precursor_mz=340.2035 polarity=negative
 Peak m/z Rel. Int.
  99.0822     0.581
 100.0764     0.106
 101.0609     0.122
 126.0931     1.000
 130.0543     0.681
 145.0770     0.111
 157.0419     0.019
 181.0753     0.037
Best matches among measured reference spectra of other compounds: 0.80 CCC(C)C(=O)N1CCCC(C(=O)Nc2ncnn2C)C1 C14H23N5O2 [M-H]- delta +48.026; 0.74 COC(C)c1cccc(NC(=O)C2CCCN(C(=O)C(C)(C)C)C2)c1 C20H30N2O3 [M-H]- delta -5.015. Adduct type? [M-H]-. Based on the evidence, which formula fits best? C20H27N3O2. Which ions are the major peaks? 181.0753 C12H9N2-, 145.0770 C9H9N2-, 130.0543 C8H6N2-, 126.0931 C7H12NO-, 100.0764 C5H10NO-, 99.0822 C6H11O-. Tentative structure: Cn1ccc2ccc(NC(=O)C3CCCN(C(=O)C(C)(C)C)C3)cc21. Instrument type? Bruker timsTOF Pro 2. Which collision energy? 60 eV. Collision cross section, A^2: 194.9.
